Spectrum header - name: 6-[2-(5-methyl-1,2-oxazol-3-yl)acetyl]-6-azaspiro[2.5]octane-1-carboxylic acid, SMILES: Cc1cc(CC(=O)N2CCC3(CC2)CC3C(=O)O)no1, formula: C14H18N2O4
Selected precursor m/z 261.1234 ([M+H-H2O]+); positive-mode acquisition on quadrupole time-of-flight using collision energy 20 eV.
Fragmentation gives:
93.0705;10.6(C7H9+) 96.0449;16.6(C5H6NO+) 109.0647;8.6(C7H9O+) 121.0650;40.9(C8H9O+) 124.0399;100.0(C6H6NO2+) 138.0919;65.1(C8H12NO+) 141.0662;53.3(C6H9N2O2+) 153.0669;55.5(C7H9N2O2+) 233.1295;2.7(C13H17N2O2+) 243.1124;4.5(C14H15N2O2+) 261.1236;43.9(C14H17N2O3+)
Ion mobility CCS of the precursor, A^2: 156.8
